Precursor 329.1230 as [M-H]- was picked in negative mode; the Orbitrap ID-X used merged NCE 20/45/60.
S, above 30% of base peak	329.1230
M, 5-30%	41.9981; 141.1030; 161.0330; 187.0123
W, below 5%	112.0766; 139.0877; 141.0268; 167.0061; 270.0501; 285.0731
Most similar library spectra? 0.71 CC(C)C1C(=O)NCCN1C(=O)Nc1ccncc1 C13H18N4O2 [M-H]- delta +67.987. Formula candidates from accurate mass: C14H17F3N4O2 (-0.3 ppm), C13H28Cl2N2OS (+1.0 ppm), C15H21F2N2O2P (-1.8 ppm); 29 CHNOPSFCl formulas within 5 ppm. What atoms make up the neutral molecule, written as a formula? C14H17F3N4O2. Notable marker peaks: 41.9981 = cyanate. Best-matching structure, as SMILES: CC(C)C1C(=O)NCCN1C(=O)Nc1ccc(C(F)(F)F)nc1.
